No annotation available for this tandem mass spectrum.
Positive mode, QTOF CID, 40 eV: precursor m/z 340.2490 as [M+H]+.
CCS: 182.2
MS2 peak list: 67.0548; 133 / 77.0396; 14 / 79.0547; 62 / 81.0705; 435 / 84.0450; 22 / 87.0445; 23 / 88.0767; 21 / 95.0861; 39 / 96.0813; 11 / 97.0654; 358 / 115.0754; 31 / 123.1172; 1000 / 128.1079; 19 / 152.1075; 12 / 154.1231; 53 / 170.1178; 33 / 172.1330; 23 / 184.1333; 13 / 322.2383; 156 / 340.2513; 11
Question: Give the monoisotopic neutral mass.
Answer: 339.2410
Question: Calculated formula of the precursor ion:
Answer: C19H34NO4+
Question: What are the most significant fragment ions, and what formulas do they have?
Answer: 123.1172 C9H15+; 97.0654 C6H9O+; 81.0705 C6H9+
Question: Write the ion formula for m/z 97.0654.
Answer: C6H9O+
Question: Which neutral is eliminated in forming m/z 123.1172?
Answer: C10H19NO4
Question: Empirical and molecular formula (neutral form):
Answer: C19H33NO4
Question: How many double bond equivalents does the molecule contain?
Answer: 4
Question: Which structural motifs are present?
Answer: amide; alcohol; morpholine
Question: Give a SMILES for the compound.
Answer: CC1CN(C(=O)C(C)(C)C2CCC(O)CC2)CC2(CCCOC2)O1
